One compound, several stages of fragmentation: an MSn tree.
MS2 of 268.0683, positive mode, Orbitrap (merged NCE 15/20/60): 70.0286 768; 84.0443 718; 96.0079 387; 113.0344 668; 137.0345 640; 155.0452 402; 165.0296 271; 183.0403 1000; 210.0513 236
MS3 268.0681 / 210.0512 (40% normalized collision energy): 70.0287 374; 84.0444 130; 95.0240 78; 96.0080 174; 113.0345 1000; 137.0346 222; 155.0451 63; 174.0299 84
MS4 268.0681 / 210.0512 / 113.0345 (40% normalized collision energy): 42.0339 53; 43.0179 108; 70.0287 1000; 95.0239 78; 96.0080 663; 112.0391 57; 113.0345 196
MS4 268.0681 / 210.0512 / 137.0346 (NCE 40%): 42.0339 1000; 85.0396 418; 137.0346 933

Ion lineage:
C9H10N5O5+, minus CH2N2O gives C8H8N3O4+, minus C4H3NO2 gives C4H5N2O2+
C9H10N5O5+, minus CH2N2O gives C8H8N3O4+, minus C2H3NO2 gives C6H5N2O2+
{"adduct": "[M+H]+", "formula": "C9H9N5O5", "smiles": "O1C2C(Oc3nc(=O)ccn32)C(O)C1(CO)N=[N+]=[N-]"}
